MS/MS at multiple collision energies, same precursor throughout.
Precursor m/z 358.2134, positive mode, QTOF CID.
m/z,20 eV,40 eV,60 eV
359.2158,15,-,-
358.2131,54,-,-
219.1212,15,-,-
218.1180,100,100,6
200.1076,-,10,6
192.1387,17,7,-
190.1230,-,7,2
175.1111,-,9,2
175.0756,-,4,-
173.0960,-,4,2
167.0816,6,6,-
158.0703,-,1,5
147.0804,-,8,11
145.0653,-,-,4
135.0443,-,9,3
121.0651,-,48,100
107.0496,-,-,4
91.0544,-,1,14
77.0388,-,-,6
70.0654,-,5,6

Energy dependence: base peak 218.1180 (C13H16NO2+) at low CE -> 121.0651 (C8H9O+) at high CE.
1. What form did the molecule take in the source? [M+H]+
2. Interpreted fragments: 218.1180 C13H16NO2+, 192.1387 C12H18NO+, 147.0804 C10H11O+, 121.0651 C8H9O+, 91.0544 C7H7+
3. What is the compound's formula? C20H27N3O3
4. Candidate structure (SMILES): COc1ccc(CC2CCCN2C(=O)NC2CCN(C3CC3)C2=O)cc1
